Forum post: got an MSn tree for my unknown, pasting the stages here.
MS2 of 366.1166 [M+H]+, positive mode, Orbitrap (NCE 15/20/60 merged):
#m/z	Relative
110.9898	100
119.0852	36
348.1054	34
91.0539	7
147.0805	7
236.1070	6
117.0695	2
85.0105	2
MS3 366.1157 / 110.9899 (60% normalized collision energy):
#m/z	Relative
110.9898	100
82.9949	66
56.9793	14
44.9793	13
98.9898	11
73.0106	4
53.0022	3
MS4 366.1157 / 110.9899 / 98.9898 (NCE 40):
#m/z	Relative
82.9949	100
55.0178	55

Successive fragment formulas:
C21H20NO3S+, minus C16H17NO2 gives C5H3OS+, minus C gives C4H3OS+
formula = C21H19NO3S
smiles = Cc1ccc(C(=O)COc2cccc(NC(=O)c3cccs3)c2)cc1C
